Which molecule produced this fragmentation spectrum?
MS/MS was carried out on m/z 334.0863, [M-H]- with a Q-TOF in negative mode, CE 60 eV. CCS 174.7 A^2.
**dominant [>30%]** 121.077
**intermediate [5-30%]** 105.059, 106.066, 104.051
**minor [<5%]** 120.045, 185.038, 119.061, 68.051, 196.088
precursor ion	C15H16N3O4S-
formula	C15H17N3O4S
rdbe	9
groups	carboxylic acid; aniline nitrogen; sulfonamide; benzene ring; imidazole
smiles	CN(c1ccc(C(=O)O)cc1)S(=O)(=O)c1cnc2n1CCCC2
